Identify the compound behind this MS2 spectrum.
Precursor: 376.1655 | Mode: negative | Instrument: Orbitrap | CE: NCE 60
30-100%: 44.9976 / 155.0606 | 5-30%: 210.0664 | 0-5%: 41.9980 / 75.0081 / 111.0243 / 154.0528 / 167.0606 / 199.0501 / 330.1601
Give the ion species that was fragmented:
[M+HCOO]-
Mass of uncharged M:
331.1685
Write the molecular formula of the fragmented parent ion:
C22H22N3O3-
Interpreted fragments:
210.0664 C12H8N3O-; 155.0606 C10H7N2-; 154.0528 C10H6N2-
Any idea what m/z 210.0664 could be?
C12H8N3O-
Loss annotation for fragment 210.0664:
C10H14O2
Peaks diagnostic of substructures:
41.9980 = cyanate
Which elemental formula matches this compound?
C21H21N3O
Equivalents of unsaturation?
13
Groups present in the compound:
amide, benzene ring, pyridine
SMILES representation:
CCCc1ccc(C(=O)NCc2cccnc2-c2ccncc2)cc1
